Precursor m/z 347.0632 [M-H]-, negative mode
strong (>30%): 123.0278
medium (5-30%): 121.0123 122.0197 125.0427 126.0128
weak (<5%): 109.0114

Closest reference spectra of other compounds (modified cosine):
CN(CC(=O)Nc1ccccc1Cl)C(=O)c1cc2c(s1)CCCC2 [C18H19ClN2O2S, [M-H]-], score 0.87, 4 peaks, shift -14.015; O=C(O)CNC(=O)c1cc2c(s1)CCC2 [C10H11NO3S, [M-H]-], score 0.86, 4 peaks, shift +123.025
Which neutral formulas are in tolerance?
C14H20O6S2 (+1.0 ppm), C17H17ClN2O2S (+1.6 ppm), C11H21FO7S2 (-2.3 ppm), C8H18Cl2N6O5 (-3.2 ppm); 116 CHNOPSFCl formulas within 10 ppm
Deduce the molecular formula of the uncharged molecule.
C17H17ClN2O2S
Q: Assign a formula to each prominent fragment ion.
126.0128 C6H5ClN-, 125.0427 C7H9S-, 123.0278 C7H7S-, 122.0197 C7H6S-, 121.0123 C7H5S-
Resolved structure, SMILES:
CN(CC(=O)Nc1cccc(Cl)c1)C(=O)c1cc2c(s1)CCC2
MS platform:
Bruker timsTOF Pro 2
Collision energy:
60 eV
Collision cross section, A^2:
186.9
